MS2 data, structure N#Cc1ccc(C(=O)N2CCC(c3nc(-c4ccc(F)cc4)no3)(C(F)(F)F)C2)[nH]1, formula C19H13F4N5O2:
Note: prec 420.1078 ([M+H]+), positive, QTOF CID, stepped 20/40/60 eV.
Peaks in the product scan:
119.025:53 146.042:97[C6H6F2NO+] 163.031:17 166.048:40[C6H7F3NO+] 262.079:31[C13H10F2N3O+] 282.085:25[C13H11F3N3O+] 302.092:100 420.108:30[C19H14F4N5O2+]
Ion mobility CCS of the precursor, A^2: 189.8
